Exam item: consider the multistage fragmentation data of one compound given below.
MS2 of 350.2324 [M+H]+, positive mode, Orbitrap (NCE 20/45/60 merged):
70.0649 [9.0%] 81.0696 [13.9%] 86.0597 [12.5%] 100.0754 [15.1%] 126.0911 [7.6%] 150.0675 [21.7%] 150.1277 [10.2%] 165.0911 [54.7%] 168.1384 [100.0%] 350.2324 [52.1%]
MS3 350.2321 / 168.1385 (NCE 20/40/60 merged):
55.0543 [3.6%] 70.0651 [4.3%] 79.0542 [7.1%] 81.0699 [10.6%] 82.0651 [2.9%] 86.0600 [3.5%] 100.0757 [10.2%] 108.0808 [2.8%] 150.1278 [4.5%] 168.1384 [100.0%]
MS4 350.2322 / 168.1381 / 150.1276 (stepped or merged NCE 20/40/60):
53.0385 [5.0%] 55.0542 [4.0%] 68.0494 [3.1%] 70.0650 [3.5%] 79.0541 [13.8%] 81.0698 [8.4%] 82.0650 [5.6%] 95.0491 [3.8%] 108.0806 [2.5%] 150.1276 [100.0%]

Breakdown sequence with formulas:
C20H32NO4+, minus C10H14O3 gives C10H18NO+, minus H2O gives C10H16N+
1. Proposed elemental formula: C20H31NO4
2. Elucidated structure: COc1ccc(CCOC2CCCCC2N2CCC(O)C2)cc1OC
3. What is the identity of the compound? Vernakalant
